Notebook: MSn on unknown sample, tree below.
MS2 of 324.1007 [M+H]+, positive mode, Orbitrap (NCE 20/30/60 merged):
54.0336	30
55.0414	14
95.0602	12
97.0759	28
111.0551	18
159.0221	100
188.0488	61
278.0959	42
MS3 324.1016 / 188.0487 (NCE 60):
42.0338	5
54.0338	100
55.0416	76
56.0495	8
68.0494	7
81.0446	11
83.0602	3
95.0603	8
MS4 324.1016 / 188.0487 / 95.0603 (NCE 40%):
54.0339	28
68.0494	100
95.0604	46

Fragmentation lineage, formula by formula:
C14H18N3O4S+, minus C8H8O2 gives C6H10N3O2S+, minus CH3NO2S gives C5H7N2+
- Predicted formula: C14H17N3O4S
- Write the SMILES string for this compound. Cc1cnn(C)c1S(=O)(=O)NCC(C(=O)O)c1ccccc1
